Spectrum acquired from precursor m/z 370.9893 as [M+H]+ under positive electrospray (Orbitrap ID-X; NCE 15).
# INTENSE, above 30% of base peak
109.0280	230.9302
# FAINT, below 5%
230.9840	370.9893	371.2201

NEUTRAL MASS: 369.9814
FORMULA: C13H11IN2O3
FRAGMENTS: 230.9302 C7H4IO+, 109.0280 C6H5O2+
SMILES: c1ccc(C(=O)NNC(=O)c2ccoc2C)c(I)c1
